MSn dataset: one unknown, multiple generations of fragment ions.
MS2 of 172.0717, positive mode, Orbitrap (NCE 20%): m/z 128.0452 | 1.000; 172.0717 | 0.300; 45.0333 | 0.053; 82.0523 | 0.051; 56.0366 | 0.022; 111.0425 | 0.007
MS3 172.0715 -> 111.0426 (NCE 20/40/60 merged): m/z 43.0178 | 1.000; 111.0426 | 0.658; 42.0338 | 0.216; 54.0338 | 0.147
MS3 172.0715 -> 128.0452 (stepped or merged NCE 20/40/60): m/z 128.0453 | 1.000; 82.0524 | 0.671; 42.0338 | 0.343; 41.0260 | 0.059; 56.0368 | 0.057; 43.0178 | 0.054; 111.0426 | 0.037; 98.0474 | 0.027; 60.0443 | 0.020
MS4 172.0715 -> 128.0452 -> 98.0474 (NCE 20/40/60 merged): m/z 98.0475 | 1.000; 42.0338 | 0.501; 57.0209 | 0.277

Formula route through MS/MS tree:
C6H10N3O3+ -(C2H5O2)-> C4H5N3O+
C6H10N3O3+ -(C2H4O)-> C4H6N3O2+ -(NO)-> C4H6N2O+
Ionized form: [M+H]+. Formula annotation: C6H9N3O3. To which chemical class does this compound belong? Imidazoles. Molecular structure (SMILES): Cc1ncc([N+](=O)[O-])n1CCO. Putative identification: metronidazole.
